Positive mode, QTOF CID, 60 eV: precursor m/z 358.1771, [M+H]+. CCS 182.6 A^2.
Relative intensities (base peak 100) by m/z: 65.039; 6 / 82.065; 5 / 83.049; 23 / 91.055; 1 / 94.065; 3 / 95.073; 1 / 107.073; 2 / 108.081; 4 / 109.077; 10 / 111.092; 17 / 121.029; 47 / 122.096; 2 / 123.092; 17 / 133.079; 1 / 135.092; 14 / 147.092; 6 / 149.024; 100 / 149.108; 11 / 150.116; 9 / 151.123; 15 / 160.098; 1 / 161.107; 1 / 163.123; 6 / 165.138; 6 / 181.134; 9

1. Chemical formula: C19H23N3O4
2. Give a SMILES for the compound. Cc1nn(C)c(C)c1C1OCCC1CNC(=O)c1ccc2c(c1)OCO2
3. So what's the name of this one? N-{[(2S,3R)-2-(1,3,5-trimethyl-1H-pyrazol-4-yl)oxolan-3-yl]methyl}-1,3-dioxaindane-5-carboxamide
